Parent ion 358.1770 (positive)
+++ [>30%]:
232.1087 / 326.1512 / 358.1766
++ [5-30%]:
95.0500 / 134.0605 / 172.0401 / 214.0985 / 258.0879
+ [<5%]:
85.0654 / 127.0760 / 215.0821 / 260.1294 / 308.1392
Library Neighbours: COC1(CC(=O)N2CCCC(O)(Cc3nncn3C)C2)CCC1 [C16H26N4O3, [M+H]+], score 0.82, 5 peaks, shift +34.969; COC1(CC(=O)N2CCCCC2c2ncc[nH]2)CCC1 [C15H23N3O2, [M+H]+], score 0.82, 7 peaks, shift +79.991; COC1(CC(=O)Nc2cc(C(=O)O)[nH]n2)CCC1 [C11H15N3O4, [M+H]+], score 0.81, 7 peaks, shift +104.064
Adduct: [M+H]+
Formula: C19H23N3O4
Smiles: COC1(CC(=O)N2CCNC(=O)C2Cc2nc3ccccc3o2)CCC1
Instrument: Bruker timsTOF Pro 2
Collision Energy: 20 eV
Ccs: 184.5
